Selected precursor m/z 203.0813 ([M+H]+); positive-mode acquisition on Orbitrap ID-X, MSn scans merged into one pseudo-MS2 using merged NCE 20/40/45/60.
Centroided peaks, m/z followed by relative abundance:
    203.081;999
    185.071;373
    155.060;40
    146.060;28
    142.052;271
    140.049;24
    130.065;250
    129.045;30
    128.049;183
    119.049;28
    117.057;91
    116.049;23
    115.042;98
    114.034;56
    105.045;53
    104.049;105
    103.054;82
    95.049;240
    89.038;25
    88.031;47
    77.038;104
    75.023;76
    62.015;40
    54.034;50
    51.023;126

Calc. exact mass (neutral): 202.0742. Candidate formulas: C11H10N2O2 (-1.0 ppm), C8H14ClF3 (+2.0 ppm), C6H11ClN6 (+3.2 ppm). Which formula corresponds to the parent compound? C11H10N2O2. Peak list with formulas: 185.071 C11H9N2O+, 155.060 C10H7N2+, 142.052 C9H6N2+, 128.049 C9H6N+, 77.038 C6H5+, 75.023 C6H3+. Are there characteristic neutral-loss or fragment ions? 77.038 = phenyl. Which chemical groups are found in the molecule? carboxylic acid; benzene ring; pyrazole. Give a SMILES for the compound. Cc1cn(-c2ccccc2)nc1C(=O)O.
